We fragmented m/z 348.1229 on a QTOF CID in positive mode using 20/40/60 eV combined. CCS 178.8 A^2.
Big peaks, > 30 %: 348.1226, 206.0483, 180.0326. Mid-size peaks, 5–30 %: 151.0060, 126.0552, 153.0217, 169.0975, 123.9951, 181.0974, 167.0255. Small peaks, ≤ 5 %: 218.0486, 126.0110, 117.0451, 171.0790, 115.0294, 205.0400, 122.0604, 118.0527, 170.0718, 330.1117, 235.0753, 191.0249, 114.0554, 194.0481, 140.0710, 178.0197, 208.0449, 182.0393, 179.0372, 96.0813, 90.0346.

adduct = [M+H]+
candidate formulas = C11H15F2N7O4 (+0.8 ppm), C16H18ClN5O2 (+2.1 ppm), C14H14F5N5 (-3.8 ppm), C17H21N3OS2 (+8.7 ppm); 77 CHNOPSFCl formulas within 10 ppm
formula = C16H18ClN5O2
fragments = 206.0483 C10H9ClN3+; 181.0974 C9H13N2O2+; 180.0326 C8H7ClN3+; 169.0975 C8H13N2O2+; 153.0217 C7H6ClN2+; 151.0060 C7H4ClN2+; 126.0552 C6H8NO2+; 123.9951 C6H3ClN+
groups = amide, lactam, nitrile, pyridine, aryl chloride
smiles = CNC(=O)C1CC(=O)N(C2CN(c3ncc(Cl)c(C)c3C#N)C2)C1
